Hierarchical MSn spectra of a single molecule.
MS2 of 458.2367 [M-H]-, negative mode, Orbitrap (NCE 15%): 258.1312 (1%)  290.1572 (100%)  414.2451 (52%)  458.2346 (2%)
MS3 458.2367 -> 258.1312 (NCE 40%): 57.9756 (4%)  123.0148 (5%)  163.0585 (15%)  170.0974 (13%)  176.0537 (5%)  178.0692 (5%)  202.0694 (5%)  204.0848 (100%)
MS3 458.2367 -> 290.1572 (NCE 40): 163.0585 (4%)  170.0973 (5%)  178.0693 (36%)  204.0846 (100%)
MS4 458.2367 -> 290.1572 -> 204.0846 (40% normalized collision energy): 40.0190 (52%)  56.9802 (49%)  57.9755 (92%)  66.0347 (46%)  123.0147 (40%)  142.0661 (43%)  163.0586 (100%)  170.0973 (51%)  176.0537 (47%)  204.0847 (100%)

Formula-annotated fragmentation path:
C26H36NO4S- -(C10H16O4)-> C16H20NS-
C26H36NO4S- -(C9H12O3)-> C17H24NOS- -(C5H10O)-> C12H14NS-
formula: C26H37NO4S
smiles: COC1CCC(N(C(=O)C2CCC(C)CC2)c2cc(C3=CCCCC3)sc2C(=O)O)CC1
